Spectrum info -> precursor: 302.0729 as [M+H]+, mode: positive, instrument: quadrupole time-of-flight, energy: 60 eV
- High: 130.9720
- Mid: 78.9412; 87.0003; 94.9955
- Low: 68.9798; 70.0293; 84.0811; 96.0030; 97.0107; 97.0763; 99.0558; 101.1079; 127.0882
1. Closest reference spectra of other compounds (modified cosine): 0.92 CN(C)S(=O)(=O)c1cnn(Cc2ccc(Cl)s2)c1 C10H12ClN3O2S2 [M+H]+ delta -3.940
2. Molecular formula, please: C12H16ClN3O2S
3. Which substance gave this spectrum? 4-[2-(5-chlorothiophen-2-yl)acetyl]-1,4-diazepane-1-carboxamide
4. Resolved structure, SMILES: NC(=O)N1CCCN(C(=O)Cc2ccc(Cl)s2)CC1
